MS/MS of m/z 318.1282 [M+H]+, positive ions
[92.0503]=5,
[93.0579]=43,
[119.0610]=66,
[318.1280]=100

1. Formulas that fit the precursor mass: C16H19N3O2S (+3.5 ppm), C15H21ClFNO3 (+4.8 ppm), C13H23ClF3NS (+5.5 ppm); 49 CHNOPSFCl formulas within 10 ppm
2. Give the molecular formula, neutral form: C16H19N3O2S
3. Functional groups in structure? sulfonamide, pyridine
4. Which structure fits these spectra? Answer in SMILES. CC(C)(C)c1ccc(S(=O)(=O)N2CCc3cnccc32)cn1
5. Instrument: Bruker timsTOF Pro 2
6. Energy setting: 20/40/60 eV combined
7. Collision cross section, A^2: 181.0
